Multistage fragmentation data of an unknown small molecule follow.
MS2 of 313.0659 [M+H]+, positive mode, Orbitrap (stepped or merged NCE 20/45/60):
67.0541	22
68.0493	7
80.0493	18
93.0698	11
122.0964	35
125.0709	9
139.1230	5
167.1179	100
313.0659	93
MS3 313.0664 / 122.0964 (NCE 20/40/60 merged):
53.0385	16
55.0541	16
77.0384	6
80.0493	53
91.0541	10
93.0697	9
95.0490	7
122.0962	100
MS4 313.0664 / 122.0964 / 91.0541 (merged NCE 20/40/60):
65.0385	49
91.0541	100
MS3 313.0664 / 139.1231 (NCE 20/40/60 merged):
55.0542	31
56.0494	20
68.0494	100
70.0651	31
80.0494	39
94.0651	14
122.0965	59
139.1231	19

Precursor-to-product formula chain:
C12H18BrN4O+, minus C4H6BrN3O gives C8H12N+, minus CH5N gives C7H7+
C12H18BrN4O+, minus C4H3BrN2O gives C8H15N2+
Best-fit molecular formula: C12H17BrN4O. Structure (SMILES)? NC(=O)CN1C2CCC1CC(n1cc(Br)cn1)C2.
